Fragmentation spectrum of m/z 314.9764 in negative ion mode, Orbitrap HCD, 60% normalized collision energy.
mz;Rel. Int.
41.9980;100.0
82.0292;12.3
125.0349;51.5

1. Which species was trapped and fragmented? [M-H]-
2. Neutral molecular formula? C12H10Cl2N2O2S
3. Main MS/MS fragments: 41.9980 CNO-
4. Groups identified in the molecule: thioether, benzene ring, pyrimidine, aryl chloride
5. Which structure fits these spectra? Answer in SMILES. O=c1cc(CSCc2c(Cl)cccc2Cl)[nH]c(=O)[nH]1
